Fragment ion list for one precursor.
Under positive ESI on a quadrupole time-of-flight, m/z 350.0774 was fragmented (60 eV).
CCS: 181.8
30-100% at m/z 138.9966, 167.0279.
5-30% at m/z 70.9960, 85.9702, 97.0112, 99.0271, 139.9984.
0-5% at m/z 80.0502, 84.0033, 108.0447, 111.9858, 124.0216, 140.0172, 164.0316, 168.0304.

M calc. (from [M+H]+): 350.0774 - 1.0073 = 349.0701 Da
Entry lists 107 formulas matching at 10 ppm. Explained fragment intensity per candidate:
C11H11N9O3S -1.2 ppm, 100%
C16H13F2N3O2S +1.3 ppm, 100%
C13H14F3N3O3S -1.9 ppm, 100%
NOTE: C16H13F2N3O2S and C11H11N9O3S tie on coverage -> reporting C16H13F2N3O2S (+1.3 ppm, RDBE 11)
Taking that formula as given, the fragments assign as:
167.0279 C7H7N2OS+, loss of C9H7F2NO
138.9966 C5H3N2OS+, loss of C11H11F2NO
ID: O=C(Nc1nc(C2CC2)cs1)C(=O)N1CCc2c(F)cc(F)cc21  FORMULA: C16H13F2N3O2S
